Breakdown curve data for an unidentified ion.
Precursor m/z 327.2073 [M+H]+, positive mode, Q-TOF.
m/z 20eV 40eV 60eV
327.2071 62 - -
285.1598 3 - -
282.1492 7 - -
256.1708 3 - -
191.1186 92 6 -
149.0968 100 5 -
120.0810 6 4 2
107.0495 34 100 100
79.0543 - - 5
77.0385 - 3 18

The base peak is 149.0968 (C10H13O+) when the collision energy is low and 107.0495 (C7H7O+) when it is high.
Q: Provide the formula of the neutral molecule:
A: C20H26N2O2
Q: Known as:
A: N-ethyl-4-methyl-3-{[(4-propoxyphenyl)methyl]amino}benzamide
Q: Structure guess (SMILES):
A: c1c(C(=O)NCC)ccc(C)c1NCc1ccc(OCCC)cc1
